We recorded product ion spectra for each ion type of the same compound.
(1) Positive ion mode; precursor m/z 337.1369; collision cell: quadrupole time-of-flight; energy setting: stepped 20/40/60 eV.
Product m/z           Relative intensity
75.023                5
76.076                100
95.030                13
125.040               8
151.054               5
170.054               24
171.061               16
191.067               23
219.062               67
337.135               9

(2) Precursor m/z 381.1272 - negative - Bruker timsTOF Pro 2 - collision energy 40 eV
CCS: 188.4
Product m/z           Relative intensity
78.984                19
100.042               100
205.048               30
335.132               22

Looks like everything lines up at 336.1296 from 337.1369 as [M+H]+, 336.1290 from 381.1272 as [M+HCOO]- neutral.
Formula: C17H18F2N2O3
Fragments: from the [M+H]+ precursor, 219.062 C13H9F2O+, 191.067 C12H9F2+, 171.061 C12H8F+, 95.030 C6H4F+, 76.076 C3H10NO+
Name: 1-{[3-fluoro-4-(2-fluorophenoxy)phenyl]methyl}-3-(1-hydroxypropan-2-yl)urea
Smiles: CC(CO)NC(=O)NCc1ccc(Oc2ccccc2F)c(F)c1
